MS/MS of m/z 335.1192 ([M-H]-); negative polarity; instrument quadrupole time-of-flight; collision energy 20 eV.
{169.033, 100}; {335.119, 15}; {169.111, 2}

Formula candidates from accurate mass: C11H23ClF2N2O5 (+0.4 ppm), C15H20N4O3S (+2.6 ppm), C9H22F2N4O5S (-4.2 ppm); 65 CHNOPSFCl formulas within 10 ppm
Give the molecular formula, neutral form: C15H20N4O3S
Assign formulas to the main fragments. 169.033 C8H9O2S-
double_bond_equivalents: 8
Which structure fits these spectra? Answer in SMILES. Cc1ccc(S(=O)(=O)Nc2c(C(C)C)n[nH]c2C(N)=O)cc1C
